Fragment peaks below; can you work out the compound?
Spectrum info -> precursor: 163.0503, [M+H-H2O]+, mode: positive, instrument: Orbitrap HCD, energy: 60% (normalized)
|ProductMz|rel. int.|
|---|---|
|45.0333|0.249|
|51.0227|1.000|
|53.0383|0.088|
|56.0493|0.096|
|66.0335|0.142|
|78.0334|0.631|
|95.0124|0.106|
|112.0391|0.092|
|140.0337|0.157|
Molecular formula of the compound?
C8H8N2O3
SMILES:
CNC(=O)c1ccc(C(=O)O)cn1
